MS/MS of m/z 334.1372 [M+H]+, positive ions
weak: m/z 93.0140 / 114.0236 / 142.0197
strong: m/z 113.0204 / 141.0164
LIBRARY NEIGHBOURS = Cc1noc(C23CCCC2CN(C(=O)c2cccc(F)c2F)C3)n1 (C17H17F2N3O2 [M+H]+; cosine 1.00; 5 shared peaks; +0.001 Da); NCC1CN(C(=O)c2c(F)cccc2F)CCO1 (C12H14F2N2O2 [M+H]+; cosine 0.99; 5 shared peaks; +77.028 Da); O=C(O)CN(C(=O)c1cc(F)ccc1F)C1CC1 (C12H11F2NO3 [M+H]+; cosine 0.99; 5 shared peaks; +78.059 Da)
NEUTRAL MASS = 333.1289
CANDIDATE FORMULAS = C17H17F2N3O2 (+3.1 ppm), C11H20ClN7O3 (-5.1 ppm), C12H17F6N3O (+7.0 ppm), C13H26Cl2FNO3 (+7.6 ppm), C12H20FN5O3S (+8.5 ppm); 52 CHNOPSFCl formulas within 10 ppm
FORMULA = C17H17F2N3O2
FRAGMENTS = 141.0164 C7H3F2O+, 113.0204 C6H3F2+
RDBE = 10
GROUPS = amide, benzene ring, piperidine, aryl fluoride
SMILES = O=C(c1ccc(F)cc1F)N1CCC(c2nc(C3CC3)no2)CC1
INSTRUMENT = Bruker timsTOF Pro 2
COLLISION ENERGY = 60 eV
